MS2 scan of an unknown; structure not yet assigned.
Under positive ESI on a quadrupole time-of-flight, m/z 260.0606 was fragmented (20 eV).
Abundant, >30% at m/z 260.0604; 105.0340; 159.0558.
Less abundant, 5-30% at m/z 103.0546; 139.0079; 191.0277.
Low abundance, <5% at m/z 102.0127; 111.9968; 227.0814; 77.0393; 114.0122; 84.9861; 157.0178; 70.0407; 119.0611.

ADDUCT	[M+H]+
FORMULA	C11H9N5OS
SMILES	c1(SCc2nnc(-c3ccccc3)o2)nnc[nH]1
